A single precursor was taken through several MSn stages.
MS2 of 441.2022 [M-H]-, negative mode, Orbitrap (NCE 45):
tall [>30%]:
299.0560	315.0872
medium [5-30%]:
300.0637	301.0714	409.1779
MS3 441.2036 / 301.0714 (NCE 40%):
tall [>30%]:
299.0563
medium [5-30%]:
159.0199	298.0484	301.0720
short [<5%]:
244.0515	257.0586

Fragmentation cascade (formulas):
C25H25N6O2-, minus C8H16N2 gives C17H9N4O2-
What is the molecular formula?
C25H26N6O2
Best-matching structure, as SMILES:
C#Cc1cccc(Nc2ncnc3cc(OC)c(NC(=O)N4CC5CCN(C)C5C4)cc23)c1
Which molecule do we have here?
Theliatinib
